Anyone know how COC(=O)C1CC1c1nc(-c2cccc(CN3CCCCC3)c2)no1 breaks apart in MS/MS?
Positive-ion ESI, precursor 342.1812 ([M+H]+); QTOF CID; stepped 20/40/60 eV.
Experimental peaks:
# 30-100%
257.0936 / 342.1825
# 5-30%
84.0817 / 95.0134 / 116.0505 / 131.0612 / 132.0451 / 159.0563
Collision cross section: 188.9
